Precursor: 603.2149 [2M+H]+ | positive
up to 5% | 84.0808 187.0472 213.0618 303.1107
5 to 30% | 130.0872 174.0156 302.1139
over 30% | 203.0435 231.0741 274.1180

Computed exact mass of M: 301.1038
From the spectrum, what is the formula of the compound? C13H14F3N3O2
Assign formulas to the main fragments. 231.0741 C10H10F3N2O+, 174.0156 C7H3F3NO+, 84.0808 C5H10N+
Structure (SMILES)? CC1C(=O)NCCCN1C(=O)c1cccc(C(F)(F)F)n1
MS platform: Bruker timsTOF Pro 2
Which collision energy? 60 eV
Collision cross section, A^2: 223.8
